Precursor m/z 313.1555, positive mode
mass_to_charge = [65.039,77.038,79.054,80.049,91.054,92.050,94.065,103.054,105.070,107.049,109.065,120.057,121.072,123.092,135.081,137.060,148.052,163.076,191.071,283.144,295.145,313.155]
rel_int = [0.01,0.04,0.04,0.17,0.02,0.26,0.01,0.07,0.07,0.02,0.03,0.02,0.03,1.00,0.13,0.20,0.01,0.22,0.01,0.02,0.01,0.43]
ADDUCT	[M+H]+
CANDIDATE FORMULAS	C15H27ClF2S (-2.5 ppm), C18H20N2O3 (+2.7 ppm), C13H20F4N2O2 (+6.8 ppm); 36 CHNOPSFCl formulas within 10 ppm
FORMULA	C18H20N2O3
FRAGMENTS	163.076 C10H11O2+; 137.060 C8H9O2+; 135.081 C9H11O+; 123.092 C7H11N2+; 105.070 C8H9+; 103.054 C8H7+; 92.050 C6H6N+; 80.049 C5H6N+
SMILES	COc1ccc2c(c1)OCC(C(=O)N(C)Cc1ccccn1)C2
NAME	7-methoxy-N-methyl-N-[(pyridin-2-yl)methyl]-3,4-dihydro-2H-1-benzopyran-3-carboxamide
INSTRUMENT	Bruker timsTOF Pro 2
COLLISION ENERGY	stepped 20/40/60 eV
CCS	168.0
